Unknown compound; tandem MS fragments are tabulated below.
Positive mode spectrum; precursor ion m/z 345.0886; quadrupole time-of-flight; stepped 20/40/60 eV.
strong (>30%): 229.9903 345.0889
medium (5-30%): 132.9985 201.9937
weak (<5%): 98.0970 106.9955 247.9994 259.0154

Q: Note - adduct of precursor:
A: [M+H]+
Q: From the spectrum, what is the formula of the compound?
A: C15H15F3N2O2S
Q: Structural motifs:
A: amide; alcohol; benzene ring; pyrrolidine; thiazole; trifluoromethyl
Q: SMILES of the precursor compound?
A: O=C(c1cccc2sc(C(F)(F)F)nc12)N1CCC(CCO)C1
